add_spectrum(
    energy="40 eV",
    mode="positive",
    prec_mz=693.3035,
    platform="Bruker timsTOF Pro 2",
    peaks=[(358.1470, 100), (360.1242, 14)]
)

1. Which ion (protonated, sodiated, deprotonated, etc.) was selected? [2M+Na]+
2. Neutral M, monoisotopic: 335.1569
3. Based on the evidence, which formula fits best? C13H20F3N5O2
